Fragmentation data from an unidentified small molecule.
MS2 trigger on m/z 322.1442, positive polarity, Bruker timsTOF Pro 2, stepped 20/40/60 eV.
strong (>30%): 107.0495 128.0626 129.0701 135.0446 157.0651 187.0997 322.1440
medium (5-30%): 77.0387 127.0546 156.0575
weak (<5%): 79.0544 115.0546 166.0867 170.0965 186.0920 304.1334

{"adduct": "[M+H]+", "formula": "C20H19NO3", "smiles": "CN(Cc1ccc(C(=O)O)cc1)C(=O)C1C2Cc3ccccc3C21", "name": "4-[(1-{1H,1aH,6H,6aH-cyclopropa[a]inden-1-yl}-N-methylformamido)methyl]benzoic acid"}
